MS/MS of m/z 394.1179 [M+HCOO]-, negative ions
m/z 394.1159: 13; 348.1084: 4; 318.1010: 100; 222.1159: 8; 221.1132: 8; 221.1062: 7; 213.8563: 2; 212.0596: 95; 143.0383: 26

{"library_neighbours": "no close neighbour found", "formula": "C17H20ClN3O3", "smiles": "Cc1nn(CC(=O)N2CCOc3ccccc3C2CO)c(C)c1Cl", "instrument": "Bruker timsTOF Pro 2", "collision_energy": "20/40/60 eV combined", "ccs": "192.8"}
